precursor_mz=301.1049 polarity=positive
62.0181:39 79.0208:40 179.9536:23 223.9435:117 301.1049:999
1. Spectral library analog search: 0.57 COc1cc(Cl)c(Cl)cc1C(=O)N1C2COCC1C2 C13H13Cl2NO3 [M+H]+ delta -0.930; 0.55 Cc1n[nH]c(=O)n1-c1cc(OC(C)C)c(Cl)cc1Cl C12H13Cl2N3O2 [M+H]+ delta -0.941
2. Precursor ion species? [M+Na]+
3. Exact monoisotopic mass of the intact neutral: 278.1154
4. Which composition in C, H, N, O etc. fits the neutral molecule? C15H18O5
5. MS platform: Orbitrap ID-X
6. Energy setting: NCE 20%
